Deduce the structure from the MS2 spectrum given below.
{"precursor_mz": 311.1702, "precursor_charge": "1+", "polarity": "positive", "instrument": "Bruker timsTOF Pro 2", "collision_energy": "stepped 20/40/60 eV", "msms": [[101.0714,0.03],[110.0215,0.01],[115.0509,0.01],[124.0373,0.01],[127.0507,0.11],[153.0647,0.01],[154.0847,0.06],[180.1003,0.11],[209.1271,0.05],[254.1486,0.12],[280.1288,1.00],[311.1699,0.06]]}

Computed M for [M+H]+: 311.1702 - 1.0073 = 310.1629
Of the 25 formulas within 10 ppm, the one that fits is C12H21F3N4O2 (+4.1 ppm, RDBE 3).
Formulas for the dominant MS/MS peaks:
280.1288 C11H17F3N3O2+, loss of methylamine (CH5N)
254.1486 C10H19F3N3O+, loss of C2H3NO
209.1271 C9H16F3N2+, loss of C3H6N2O2
180.1003 C8H13F3N+, loss of C4H9N3O2
154.0847 C6H11F3N+, loss of C6H11N3O2
127.0507 C5H7N2O2+, loss of C7H15F3N2
The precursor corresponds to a C12H21F3N4O2 species with structure CNC(=O)NC(=O)CN1CCN(CC(F)(F)F)CC1(C)C.
